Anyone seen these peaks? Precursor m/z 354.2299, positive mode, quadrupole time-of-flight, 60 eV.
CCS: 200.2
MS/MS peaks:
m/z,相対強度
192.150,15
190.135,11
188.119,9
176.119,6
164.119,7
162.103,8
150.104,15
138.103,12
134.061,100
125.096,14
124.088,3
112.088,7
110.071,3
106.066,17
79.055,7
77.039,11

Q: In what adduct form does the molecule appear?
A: [M+H]+
Q: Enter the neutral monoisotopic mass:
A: 353.2216
Q: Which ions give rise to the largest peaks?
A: 192.150 C11H18N3+, 134.061 C8H8NO+, 106.066 C7H8N+
Q: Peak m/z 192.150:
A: C11H18N3+
Q: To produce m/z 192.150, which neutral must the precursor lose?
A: C9H10N2O
Q: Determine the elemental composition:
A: C20H27N5O
Q: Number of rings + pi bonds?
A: 10
Q: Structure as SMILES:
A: Cc1cnccc1CC(=O)N1CC(c2nc(C(C)C)n[nH]2)C(C2CC2)C1
